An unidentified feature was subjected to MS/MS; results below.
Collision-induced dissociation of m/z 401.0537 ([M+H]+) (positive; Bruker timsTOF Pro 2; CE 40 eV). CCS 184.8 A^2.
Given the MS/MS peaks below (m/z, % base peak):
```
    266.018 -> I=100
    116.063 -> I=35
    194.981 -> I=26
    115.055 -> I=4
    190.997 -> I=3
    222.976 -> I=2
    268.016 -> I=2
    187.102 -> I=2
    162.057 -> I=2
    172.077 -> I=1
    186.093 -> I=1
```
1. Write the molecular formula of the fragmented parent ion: C16H22BrN2O3S+
2. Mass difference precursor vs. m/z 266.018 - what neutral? C4H9NO2S
3. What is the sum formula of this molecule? C16H21BrN2O3S
4. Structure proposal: O=C(NCCN1CCS(=O)(=O)CC1)C1(c2ccccc2Br)CC1
5. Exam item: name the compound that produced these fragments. 1-(2-bromophenyl)-N-[2-(1,1-dioxo-1lambda6-thiomorpholin-4-yl)ethyl]cyclopropane-1-carboxamide
